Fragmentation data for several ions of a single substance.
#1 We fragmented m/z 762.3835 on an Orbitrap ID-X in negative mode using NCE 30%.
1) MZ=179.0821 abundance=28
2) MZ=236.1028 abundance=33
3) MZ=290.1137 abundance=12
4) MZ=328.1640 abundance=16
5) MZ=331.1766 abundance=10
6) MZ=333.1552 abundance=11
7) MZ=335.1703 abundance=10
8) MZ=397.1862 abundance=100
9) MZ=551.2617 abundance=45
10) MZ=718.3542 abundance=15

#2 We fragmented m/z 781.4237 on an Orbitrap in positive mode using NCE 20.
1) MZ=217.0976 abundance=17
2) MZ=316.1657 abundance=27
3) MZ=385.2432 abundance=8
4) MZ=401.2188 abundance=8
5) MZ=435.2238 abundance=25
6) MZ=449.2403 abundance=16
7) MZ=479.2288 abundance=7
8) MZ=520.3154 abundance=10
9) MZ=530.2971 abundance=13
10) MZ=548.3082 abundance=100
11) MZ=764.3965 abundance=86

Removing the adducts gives 763.3908 from 762.3835 as [M-H]-; 763.3899 from 781.4237 as [M+NH4]+.
1. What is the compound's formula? C39H53N7O9
2. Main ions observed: from the [M-H]- precursor, 718.3542 C37H48N7O8-
3. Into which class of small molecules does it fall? Carboxylic acids and derivatives / Amino acids, peptides, and analogues
4. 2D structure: CCC(C)C1NC(=O)C2CCCN2C(=O)C(C(C)C)NC(=O)c2ccccc2NC(=O)C(Cc2ccc(O)cc2)NC(=O)C(C)NC(=O)C(C(C)O)NC1=O
